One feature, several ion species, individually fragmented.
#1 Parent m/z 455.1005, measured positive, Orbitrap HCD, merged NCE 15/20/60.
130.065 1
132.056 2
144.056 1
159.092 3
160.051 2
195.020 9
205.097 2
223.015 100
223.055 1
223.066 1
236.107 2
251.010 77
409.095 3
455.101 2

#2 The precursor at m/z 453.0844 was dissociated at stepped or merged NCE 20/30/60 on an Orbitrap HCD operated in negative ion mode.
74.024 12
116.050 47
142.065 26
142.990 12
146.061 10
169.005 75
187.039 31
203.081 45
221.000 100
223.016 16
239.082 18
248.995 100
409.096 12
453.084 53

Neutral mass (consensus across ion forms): 454.0932 from 455.1005 as [M+H]+; 454.0917 from 453.0844 as [M-H]-
Q: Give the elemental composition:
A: C23H19ClN2O6
Q: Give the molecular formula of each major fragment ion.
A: from the [M+H]+ precursor, 251.010 C12H8ClO4+; 223.015 C11H8ClO3+; 195.020 C10H8ClO2+
Q: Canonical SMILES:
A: Cc1c(CC(=O)NC(Cc2c[nH]c3ccccc23)C(=O)O)c(=O)oc2cc(O)c(Cl)cc12
